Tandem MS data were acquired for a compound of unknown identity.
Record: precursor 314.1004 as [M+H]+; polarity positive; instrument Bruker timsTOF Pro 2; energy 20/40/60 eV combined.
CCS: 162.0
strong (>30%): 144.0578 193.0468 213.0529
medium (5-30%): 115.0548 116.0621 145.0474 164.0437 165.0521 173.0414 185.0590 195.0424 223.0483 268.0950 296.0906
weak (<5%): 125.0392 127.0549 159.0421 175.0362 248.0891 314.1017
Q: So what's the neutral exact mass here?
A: 313.0926
Q: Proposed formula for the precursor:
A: C15H15F3NO3+
Q: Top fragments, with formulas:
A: 296.0906 C15H13F3NO2+; 213.0529 C11H8F3O+; 195.0424 C11H6F3+; 164.0437 C10H6F2+; 115.0548 C9H7+
Q: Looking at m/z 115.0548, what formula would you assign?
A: C9H7+
Q: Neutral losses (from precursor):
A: H2O (water) to 296.0906
Q: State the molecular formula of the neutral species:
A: C15H14F3NO3
Q: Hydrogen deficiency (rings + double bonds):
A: 8
Q: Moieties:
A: carboxylic acid; amide; benzene ring; trifluoromethyl
Q: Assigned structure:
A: C1(NC(=O)C2CC2c2ccccc2C(F)(F)F)(C(=O)O)CC1
